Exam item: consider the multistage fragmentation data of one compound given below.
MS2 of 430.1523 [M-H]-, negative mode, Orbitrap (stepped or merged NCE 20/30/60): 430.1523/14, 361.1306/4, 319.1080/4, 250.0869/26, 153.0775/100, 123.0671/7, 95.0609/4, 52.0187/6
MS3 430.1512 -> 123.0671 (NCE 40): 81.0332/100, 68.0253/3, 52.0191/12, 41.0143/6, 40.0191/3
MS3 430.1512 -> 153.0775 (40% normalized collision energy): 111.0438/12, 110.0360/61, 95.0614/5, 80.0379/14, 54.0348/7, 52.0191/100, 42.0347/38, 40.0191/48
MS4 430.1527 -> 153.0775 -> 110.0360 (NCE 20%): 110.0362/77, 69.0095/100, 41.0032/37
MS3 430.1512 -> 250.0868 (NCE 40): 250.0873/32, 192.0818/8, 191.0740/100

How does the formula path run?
C23H20N5O4- -(C18H13NO4)-> C5H7N4-
C23H20N5O4- -(C17H11NO3)-> C6H9N4O- -(C2H5N)-> C4H4N3O-
C23H20N5O4- -(C7H8N4O2)-> C16H12NO2-
Give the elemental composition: C23H21N5O4
Structure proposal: C(O)c1nnn2c1CN(C(=O)Nc1cccc(C#Cc3cccc(C(=O)OC)c3)c1)CC2
